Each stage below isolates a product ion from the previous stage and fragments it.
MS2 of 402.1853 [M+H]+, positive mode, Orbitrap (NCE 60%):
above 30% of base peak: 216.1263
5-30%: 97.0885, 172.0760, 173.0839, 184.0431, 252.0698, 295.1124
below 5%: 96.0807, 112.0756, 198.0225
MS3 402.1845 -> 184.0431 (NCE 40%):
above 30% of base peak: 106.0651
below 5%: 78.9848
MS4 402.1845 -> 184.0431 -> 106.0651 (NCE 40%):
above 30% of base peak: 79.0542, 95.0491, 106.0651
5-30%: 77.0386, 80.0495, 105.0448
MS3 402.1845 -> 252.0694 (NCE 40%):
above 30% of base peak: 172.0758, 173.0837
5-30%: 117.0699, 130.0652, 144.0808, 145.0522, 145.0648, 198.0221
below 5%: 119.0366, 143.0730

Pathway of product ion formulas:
C21H28N3O3S+ -(C13H18N2O)-> C8H10NO2S+ -(CH2O2S)-> C7H8N+
C21H28N3O3S+ -(C9H14N2)-> C12H14NO3S+
Question: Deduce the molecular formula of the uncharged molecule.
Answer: C21H27N3O3S
Question: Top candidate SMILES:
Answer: c1cc(NS(C)(=O)=O)ccc1C(=O)C1CCN(CCc2cccc(C)n2)CC1
